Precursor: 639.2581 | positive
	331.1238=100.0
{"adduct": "[2M+Na]+", "formula": "C13H19F3N2O3", "instrument": "Bruker timsTOF Pro 2", "collision_energy": "20 eV", "ccs": "238.1"}
